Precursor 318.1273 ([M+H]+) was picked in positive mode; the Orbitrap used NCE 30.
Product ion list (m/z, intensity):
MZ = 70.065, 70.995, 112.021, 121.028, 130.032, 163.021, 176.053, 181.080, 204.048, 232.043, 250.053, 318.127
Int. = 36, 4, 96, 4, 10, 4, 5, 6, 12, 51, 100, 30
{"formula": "C16H19N3O2S", "groups": "amide; secondary amine; benzene ring; pyrrolidine; thiazole", "smiles": "c1(COc2cccc(C(=O)NC3CCNC3)c2)csc(C)n1"}
